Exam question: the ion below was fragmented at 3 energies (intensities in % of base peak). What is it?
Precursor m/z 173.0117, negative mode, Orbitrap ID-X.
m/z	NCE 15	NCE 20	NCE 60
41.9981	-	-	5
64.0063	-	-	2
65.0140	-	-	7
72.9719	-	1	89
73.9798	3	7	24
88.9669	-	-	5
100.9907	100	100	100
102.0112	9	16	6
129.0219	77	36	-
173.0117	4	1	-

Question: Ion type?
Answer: [M-H]-
Question: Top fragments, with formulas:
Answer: 129.0219 C5H6ClN2-, 100.9907 C3H2ClN2-
Question: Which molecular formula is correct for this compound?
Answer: C6H7ClN2O2
Question: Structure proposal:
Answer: C(=O)(O)c1c(Cl)cnn1CC
